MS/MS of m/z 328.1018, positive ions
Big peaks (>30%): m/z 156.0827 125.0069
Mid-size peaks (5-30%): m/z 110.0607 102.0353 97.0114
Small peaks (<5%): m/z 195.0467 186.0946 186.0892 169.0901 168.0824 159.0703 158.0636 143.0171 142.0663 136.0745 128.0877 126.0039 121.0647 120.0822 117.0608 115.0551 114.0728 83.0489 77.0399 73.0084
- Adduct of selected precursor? [M+H]+
- Monoisotopic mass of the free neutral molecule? 327.0941
- MolecularFormula: C15H18FNO4S
- Write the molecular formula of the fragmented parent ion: C15H19FNO4S+
- Major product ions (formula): 195.0467 C10H11O2S+; 156.0827 C8H11FNO+; 102.0353 C4H5FNO+
- Which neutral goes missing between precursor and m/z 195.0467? C5H8FNO2
- Unsaturation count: 7
- Putative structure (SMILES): O=C(N1CC(F)C1)C1(S(=O)(=O)c2ccccc2)CCOCC1
- Instrument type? Bruker timsTOF Pro 2
- Which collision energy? 40 eV
- CCS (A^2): 164.6
